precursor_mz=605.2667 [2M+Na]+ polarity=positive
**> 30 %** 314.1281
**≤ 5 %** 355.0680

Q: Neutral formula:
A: C15H18FN3O2
Q: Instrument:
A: Bruker timsTOF Pro 2
Q: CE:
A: 20 eV
Q: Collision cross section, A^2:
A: 239.3
